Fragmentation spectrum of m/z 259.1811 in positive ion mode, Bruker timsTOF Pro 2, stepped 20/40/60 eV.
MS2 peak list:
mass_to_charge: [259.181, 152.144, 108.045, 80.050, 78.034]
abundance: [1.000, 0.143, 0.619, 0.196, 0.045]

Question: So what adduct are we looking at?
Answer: [M+H]+
Question: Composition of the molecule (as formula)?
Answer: C16H22N2O
Question: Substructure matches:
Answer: amide, pyridine, pyrrolidine
Question: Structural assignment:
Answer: O=C(c1cccnc1)N1CCC(CC2CCCC2)C1
